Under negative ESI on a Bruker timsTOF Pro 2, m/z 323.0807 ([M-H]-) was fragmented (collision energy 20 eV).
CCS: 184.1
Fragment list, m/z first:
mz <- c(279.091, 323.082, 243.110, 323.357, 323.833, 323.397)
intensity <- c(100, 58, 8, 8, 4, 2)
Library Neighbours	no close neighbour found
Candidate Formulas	C15H17ClN2O4 (+0.9 ppm), C9H17F4N2O4P (+5.5 ppm), C8H19F2N2O7P (-5.6 ppm), C12H21ClN2O4S (-9.5 ppm), C18H19Cl2F (+9.8 ppm); 73 CHNOPSFCl formulas within 10 ppm
Formula	C15H17ClN2O4
Precursor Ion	C15H16ClN2O4-
Fragments	279.091 C14H16ClN2O2-
Smiles	O=C(CN1CCCCCC1=O)Nc1cc(Cl)cc(C(=O)O)c1
